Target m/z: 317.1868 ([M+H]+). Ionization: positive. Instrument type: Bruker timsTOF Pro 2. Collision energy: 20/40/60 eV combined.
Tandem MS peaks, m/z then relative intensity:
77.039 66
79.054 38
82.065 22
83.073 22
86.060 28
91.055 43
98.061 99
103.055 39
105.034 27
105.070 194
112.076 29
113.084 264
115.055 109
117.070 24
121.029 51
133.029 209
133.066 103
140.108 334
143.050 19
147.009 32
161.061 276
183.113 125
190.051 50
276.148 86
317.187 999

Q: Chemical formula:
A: C18H24N2O3
Q: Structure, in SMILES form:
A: C=CCOc1ccccc1C(=O)NC1CC(N2CCOCC2)C1
